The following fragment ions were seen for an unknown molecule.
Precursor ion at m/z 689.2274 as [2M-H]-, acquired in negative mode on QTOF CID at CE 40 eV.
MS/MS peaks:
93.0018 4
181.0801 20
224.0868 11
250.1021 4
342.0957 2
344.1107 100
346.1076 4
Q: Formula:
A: C14H23N3O3S2
Q: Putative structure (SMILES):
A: CCS(=O)(=O)CCNC(=O)Nc1ncc(C2CCCCC2)s1
